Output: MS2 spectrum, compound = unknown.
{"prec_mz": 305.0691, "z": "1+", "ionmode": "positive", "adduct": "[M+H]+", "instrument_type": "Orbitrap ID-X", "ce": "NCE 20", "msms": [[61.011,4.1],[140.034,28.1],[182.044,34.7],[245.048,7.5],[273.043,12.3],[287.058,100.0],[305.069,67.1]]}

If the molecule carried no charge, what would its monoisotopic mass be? 304.0615. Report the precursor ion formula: C15H14ClN2O3+. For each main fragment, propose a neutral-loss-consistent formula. 287.058 C15H12ClN2O2+; 273.043 C14H10ClN2O2+; 245.048 C13H10ClN2O+. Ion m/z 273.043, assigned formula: C14H10ClN2O2+. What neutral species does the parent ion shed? H2O (water) to 287.058; CH4O (methanol) to 273.043. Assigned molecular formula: C15H13ClN2O3. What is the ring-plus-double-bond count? 10. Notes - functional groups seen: ester; amide; methoxy; benzene ring; pyridine; aryl chloride. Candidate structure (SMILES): c1(NC(=O)c2cccc(C(=O)OC)n2)ccc(C)c(Cl)c1.
